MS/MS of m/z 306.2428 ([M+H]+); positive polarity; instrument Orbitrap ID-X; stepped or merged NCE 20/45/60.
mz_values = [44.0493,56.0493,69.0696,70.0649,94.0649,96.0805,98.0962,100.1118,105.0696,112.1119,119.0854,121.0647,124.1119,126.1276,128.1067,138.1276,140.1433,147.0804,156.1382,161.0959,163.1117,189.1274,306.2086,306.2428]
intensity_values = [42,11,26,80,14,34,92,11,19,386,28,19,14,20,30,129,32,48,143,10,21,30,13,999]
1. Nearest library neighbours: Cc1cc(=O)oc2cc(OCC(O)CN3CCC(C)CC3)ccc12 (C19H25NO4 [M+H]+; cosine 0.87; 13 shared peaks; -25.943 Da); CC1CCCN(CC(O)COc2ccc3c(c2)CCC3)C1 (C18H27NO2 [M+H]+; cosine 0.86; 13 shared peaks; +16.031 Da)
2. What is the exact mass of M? 305.2355
3. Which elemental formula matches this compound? C19H31NO2
4. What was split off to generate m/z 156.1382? C10H14O
5. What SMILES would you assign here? Cc1ccc(C(C)C)c(OCC(O)CN2CCC(C)CC2)c1
